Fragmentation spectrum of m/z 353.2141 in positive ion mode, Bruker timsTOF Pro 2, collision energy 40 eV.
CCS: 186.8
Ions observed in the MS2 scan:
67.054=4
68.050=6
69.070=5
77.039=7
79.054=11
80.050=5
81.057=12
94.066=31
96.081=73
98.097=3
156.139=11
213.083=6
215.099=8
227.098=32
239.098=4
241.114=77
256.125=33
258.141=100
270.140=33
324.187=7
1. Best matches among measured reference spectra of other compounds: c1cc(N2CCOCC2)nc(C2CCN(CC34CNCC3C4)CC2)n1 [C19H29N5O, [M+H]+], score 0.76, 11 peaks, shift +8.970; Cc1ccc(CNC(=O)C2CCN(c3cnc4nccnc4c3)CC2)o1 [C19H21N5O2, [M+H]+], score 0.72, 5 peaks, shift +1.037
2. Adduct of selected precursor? [M+H]+
3. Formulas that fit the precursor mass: C15H33ClN4OS (+1.3 ppm), C21H25FN4 (+1.4 ppm), C13H26F6N4 (+1.9 ppm), C10H25FN10O3 (-7.6 ppm), C19H35Cl2F (-9.0 ppm); 35 CHNOPSFCl formulas within 10 ppm
4. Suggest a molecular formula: C21H25FN4
5. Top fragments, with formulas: 270.140 C16H17FN3+; 258.141 C15H17FN3+; 256.125 C15H15FN3+; 241.114 C15H14FN2+; 96.081 C6H10N+
6. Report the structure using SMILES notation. Fc1ccc(-c2ccnc(C3CCN(CC45CNCC4C5)CC3)n2)cc1
7. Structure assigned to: 1-({4-[4-(4-fluorophenyl)pyrimidin-2-yl]piperidin-1-yl}methyl)-3-azabicyclo[3.1.0]hexane
